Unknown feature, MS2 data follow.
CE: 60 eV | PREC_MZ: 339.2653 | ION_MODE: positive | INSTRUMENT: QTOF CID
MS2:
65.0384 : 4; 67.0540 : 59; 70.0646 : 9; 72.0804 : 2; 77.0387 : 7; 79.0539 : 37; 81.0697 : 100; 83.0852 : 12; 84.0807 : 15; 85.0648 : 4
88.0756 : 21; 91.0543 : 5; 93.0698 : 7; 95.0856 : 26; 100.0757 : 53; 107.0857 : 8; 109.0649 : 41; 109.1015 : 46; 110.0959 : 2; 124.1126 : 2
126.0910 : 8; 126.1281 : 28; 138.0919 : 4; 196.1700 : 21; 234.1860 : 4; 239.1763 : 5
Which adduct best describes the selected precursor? [M+H]+
Exact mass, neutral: 338.2569
Which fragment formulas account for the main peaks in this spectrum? 100.0757 C5H10NO+; 81.0697 C6H9+; 67.0540 C5H7+
Composition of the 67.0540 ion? C5H7+
Q: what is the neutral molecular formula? C19H34N2O3
Total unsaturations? 4
Suggested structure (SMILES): O=C(CC1(O)CCCC1)NCC1(CN2CCOCC2)CCCCC1
Name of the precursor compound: 2-(1-hydroxycyclopentyl)-N-({1-[(morpholin-4-yl)methyl]cyclohexyl}methyl)acetamide
